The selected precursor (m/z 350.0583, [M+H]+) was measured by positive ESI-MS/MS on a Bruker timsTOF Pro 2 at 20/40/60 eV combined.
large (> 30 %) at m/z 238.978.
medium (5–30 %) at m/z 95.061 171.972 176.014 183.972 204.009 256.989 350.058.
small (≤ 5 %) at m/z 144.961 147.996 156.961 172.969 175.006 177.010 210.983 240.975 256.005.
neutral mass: 349.0497
precursor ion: C15H14Cl2N5O+
fragments: 238.978 C10H5Cl2N2O+, 210.983 C9H5Cl2N2+, 144.961 C6H3Cl2+, 95.061 C5H7N2+
formula: C15H13Cl2N5O
smiles: O=C(NCCc1cn[nH]c1)c1cn(-c2ccc(Cl)c(Cl)c2)cn1
